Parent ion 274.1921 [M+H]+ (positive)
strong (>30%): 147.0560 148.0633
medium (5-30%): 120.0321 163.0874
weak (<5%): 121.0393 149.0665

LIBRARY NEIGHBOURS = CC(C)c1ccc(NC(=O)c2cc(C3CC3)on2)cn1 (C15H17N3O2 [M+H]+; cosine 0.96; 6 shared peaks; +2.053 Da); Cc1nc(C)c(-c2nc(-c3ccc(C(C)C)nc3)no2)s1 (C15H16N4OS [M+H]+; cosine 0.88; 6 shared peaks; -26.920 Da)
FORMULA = C16H23N3O
FRAGMENTS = 163.0874 C9H11N2O+, 147.0560 C8H7N2O+, 120.0321 C6H4N2O+
GROUPS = urea; pyridine
SMILES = CC(C)c1ccc(NC(=O)N2CC(C3CCC3)C2)cn1
INSTRUMENT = Bruker timsTOF Pro 2
COLLISION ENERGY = 60 eV
CCS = 176.1
